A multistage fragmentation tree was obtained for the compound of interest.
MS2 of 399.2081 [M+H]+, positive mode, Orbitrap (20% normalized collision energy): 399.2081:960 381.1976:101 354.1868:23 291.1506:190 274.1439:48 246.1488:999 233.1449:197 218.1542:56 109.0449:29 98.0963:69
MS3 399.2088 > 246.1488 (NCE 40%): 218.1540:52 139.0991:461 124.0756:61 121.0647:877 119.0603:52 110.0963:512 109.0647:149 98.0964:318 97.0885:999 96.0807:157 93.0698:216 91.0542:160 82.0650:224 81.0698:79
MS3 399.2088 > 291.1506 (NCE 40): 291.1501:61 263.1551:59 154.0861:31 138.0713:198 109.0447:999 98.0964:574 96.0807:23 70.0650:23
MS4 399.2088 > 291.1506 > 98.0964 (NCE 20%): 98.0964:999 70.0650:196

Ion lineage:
C23H28FN2O3+ -(C8H8FNO)-> C15H20NO2+
C23H28FN2O3+ -(C7H8O)-> C16H20FN2O2+ -(C10H8FNO2)-> C6H12N+
{"formula": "C23H27FN2O3", "smiles": "Cc1cccc(OCC(=O)N2CCCC(C)(C(=O)NCc3cccc(F)c3)C2)c1", "name": "N-[(3-FLUOROPHENYL)METHYL]-3-METHYL-1-[2-(3-METHYLPHENOXY)ACETYL]PIPERIDINE-3-CARBOXAMIDE"}
